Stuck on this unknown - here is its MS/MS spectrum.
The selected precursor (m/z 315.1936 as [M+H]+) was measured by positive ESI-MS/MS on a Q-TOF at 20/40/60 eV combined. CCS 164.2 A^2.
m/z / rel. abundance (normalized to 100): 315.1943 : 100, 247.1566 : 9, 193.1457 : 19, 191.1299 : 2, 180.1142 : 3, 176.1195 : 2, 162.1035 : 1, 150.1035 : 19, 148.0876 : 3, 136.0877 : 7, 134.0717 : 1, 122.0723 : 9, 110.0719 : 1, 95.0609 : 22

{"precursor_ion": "C16H23N6O+", "formula": "C16H22N6O", "smiles": "Cc1ccc(N2CCCN(C(=O)C(C)n3cccn3)CC2)nn1", "name": "1-[4-(6-methylpyridazin-3-yl)-1,4-diazepan-1-yl]-2-(1H-pyrazol-1-yl)propan-1-one"}
